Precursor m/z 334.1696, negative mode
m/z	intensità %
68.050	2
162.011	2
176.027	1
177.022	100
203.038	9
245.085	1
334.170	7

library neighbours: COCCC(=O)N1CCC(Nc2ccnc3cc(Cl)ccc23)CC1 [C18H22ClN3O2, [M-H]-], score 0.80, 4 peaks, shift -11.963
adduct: [M-H]-
formula: C18H26ClN3O
smiles: C(CO)N(CC)CCCC(C)Nc1ccnc2cc(Cl)ccc12
name: Hydroxychloroquine
instrument: Orbitrap ID-X
collision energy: NCE 45
